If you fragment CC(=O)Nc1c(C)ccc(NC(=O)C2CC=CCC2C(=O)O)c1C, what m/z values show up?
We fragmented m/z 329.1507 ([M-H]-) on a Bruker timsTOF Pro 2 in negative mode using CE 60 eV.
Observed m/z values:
79.0548 47 C6H7-
106.0409 63 C7H6O-
107.0497 86 C7H7O-
133.0292 45 C8H5O2-
135.0927 406 C8H11N2-
144.0687 180
145.0773 59 C9H9N2-
157.0764 50 C10H9N2-
158.0847 47 C10H10N2-
159.0925 999 C10H11N2-
161.0717 651 C9H9N2O-
171.0921 151 C11H11N2-
177.1018 61 C10H13N2O-
185.0721 73 C11H9N2O-
195.0912 20 C13H11N2-
197.1086 111 C13H13N2-
225.1378 41 C15H17N2-
239.1185 21 C15H15N2O-
